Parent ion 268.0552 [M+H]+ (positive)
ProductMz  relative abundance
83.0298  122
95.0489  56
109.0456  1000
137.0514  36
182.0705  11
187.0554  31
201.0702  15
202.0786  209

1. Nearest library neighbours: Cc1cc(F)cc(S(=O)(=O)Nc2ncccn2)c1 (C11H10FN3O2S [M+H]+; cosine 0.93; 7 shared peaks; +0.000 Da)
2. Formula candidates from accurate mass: C11H10FN3O2S (+0.6 ppm), C13H14ClNOS (-2.0 ppm), C13H11ClFNO2 (+6.3 ppm), C7H10FN3O7 (-8.8 ppm), C11H5N7O2 (-9.5 ppm); 33 CHNOPSFCl formulas within 10 ppm
3. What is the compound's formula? C11H10FN3O2S
4. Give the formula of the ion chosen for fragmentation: C11H11FN3O2S+
5. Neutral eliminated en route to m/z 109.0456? C4H5N3O2S
6. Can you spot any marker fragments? 109.0456 = fluorobenzyl
7. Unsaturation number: 8
8. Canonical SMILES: Cc1ccc(S(=O)(=O)Nc2ncccn2)cc1F
9. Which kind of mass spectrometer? Bruker timsTOF Pro 2
10. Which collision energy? 40 eV
11. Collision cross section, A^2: 155.7
